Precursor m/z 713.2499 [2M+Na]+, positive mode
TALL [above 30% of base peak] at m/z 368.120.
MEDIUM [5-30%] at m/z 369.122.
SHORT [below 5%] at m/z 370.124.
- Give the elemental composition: C15H18F3N3O3
- Instrument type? Bruker timsTOF Pro 2
- Collision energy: 40 eV
- Collision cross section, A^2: 246.0
